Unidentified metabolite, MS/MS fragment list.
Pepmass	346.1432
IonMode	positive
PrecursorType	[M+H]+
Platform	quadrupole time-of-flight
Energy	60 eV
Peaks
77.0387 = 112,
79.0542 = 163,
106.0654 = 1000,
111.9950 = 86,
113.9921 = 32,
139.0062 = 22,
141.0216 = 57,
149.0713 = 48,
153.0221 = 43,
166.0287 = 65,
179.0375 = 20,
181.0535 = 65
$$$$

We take [M+H]+, so the intact neutral weighs 346.1432 - 1.0073 = 345.1359 Da.
Elemental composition C17H20ClN5O (+0.8 ppm, RDBE 10), picked from 65 formulas within 10 ppm.
Interpreting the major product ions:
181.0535 C9H10ClN2+, loss of C8H11N3O
153.0221 C7H6ClN2+, loss of C10H15N3O
149.0713 C8H9N2O+, loss of C9H12ClN3
141.0216 C6H6ClN2+, loss of C11H15N3O
111.9950 C5H3ClN+, loss of C12H18N4O
106.0654 C7H8N+, loss of C10H13ClN4O
77.0387 C6H5+, loss of C11H16ClN5O
For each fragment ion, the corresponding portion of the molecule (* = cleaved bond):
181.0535 *C1CCN(c2ncccc2Cl)C1
149.0713 *C(=O)NCc1ncccc1C
111.9950 *c1ncccc1Cl
106.0654 *Cc1ncccc1C
We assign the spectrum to 3-[1-(3-chloropyridin-2-yl)pyrrolidin-3-yl]-1-[(3-methylpyridin-2-yl)methyl]urea, formula C17H20ClN5O, SMILES c1(Cl)cccnc1N1CCC(NC(=O)NCc2ncccc2C)C1.
Closely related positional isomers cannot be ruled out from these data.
